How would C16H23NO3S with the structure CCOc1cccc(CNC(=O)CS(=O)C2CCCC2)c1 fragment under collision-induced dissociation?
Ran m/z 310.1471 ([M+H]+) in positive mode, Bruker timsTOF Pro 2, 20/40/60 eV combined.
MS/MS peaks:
High (over 30%): 107.0499 [C7H7O+] 135.0814 [C9H11O+] 242.0851 [C11H16NO3S+] | Mid (5 to 30%): 77.0389 [C6H5+] 79.0546 [C6H7+] 91.0549 [C7H7+] | Low (up to 5%): 105.0704 [C8H9+] 120.0122 [C3H6NO2S+] 121.0655 [C8H9O+] 167.0529 179.0535 196.0792 [C10H14NOS+] 224.0745 [C11H14NO2S+] 244.0831 310.1479 [C16H24NO3S+]
